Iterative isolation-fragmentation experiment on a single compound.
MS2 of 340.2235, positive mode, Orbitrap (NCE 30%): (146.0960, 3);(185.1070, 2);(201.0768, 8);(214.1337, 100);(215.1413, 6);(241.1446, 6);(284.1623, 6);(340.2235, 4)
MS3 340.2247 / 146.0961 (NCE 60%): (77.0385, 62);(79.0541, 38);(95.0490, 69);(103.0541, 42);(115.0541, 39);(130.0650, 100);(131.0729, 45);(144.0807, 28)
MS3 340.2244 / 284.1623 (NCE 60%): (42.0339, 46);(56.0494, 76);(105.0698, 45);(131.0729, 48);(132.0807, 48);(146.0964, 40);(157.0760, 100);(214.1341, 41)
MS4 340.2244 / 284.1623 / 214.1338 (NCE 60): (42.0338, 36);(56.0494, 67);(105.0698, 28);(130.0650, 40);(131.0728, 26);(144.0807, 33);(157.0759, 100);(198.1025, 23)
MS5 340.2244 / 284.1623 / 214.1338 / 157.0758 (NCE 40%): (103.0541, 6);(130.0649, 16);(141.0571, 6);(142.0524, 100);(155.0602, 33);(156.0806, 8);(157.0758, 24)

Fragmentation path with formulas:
C18H26N7+, minus C4H8 gives C14H18N7+, minus CH2N4 gives C13H16N3+, minus C3H7N gives C10H9N2+
ADDUCT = [M+H]+
FORMULA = C18H25N7
SMILES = n1(C(C)(C)C)nnnc1CNc1cnn(-c2cc(C)ccc2C)c1C
